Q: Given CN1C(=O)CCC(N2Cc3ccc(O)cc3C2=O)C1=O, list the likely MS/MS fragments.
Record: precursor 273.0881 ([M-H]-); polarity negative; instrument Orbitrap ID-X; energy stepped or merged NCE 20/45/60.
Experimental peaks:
tall: m/z 273.088 [C14H13N2O4-]
medium: m/z 160.040 [C9H6NO2-] 174.055 [C10H8NO2-] 188.071 [C11H10NO2-] 216.066 [C12H10NO3-]
short: m/z 41.998 [CNO-] 82.029 [C4H4NO-] 138.043 [C6H6N2O2-] 139.050 [C6H7N2O2-] 146.024 [C8H4NO2-] 149.035 [C7H5N2O2-] 159.032 [C9H5NO2-] 172.040 [C10H6NO2-] 173.047 [C10H7NO2-] 198.056 [C12H8NO2-] 214.050 [C12H8NO3-]
